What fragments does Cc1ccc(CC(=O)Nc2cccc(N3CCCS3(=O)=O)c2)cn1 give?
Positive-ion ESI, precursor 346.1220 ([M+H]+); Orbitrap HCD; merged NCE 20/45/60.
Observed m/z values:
strong (>30%): 134.060 254.129 346.122
medium (5-30%): 93.057 106.065 107.073 121.076
weak (<5%): 108.080
